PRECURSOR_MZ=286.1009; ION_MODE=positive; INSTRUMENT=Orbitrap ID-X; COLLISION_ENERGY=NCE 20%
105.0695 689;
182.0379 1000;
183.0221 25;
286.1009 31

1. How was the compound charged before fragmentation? [M+H]+
2. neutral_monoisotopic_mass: 285.0936
3. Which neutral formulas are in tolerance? C9H14F3N3O4 (-0.1 ppm), C15H15N3OS (+0.1 ppm), C7H19N5O3S2 (+2.4 ppm), C12H16FN3O2S (-3.9 ppm); 13 CHNOPSFCl formulas within 5 ppm
4. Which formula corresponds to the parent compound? C15H15N3OS
5. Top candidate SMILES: CC(NCc1nc(=O)c2sccc2[nH]1)c1ccccc1
